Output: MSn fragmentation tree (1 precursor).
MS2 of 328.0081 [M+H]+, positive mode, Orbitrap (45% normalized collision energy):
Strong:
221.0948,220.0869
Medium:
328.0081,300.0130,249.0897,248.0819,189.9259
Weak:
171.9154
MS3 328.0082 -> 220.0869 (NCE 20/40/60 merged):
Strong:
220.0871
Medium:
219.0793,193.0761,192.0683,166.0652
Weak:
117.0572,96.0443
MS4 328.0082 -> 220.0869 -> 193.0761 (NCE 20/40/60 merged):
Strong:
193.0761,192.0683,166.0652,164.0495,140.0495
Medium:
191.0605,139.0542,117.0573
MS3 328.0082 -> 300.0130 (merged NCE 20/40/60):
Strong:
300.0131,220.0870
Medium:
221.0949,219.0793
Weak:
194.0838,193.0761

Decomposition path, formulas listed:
C15H11BrN3O+ -(CHBrO)-> C14H10N3+ -(CHN)-> C13H9N2+
C15H11BrN3O+ -(CO)-> C14H11BrN3+
{"formula": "C15H10BrN3O", "class": "Indoles and derivatives / Indoles", "name": "1-Azakenpaullone", "smiles": "O=C1Cc2c([nH]c3ccc(Br)cc23)-c2ncccc2N1"}
